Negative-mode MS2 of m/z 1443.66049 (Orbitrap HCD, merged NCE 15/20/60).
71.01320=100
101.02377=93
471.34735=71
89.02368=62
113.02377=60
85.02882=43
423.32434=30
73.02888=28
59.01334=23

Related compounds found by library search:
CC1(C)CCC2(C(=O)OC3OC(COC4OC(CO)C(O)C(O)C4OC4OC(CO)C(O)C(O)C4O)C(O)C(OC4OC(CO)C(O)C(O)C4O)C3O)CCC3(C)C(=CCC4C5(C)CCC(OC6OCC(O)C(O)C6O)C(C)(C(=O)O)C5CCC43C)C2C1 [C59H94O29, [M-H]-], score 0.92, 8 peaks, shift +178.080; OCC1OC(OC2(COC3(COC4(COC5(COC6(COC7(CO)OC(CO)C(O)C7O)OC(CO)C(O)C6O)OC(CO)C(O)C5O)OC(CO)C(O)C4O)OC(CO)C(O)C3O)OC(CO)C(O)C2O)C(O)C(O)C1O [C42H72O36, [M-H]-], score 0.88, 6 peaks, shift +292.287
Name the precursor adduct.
[M+HCOO]-
What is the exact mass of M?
1398.6667
Which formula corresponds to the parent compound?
C65H106O32
Which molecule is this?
Macranthoidin B
Putative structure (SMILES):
CC1OC(OC2C(OC3CCC4(C)C(CCC5(C)C4CC=C4C6CC(C)(C)CCC6(C(=O)OC6OC(COC7OC(CO)C(O)C(O)C7O)C(O)C(O)C6O)CCC45C)C3(C)CO)OCC(O)C2O)C(O)C(OC2OC(CO)C(OC3OC(CO)C(O)C(O)C3O)C(O)C2O)C1O
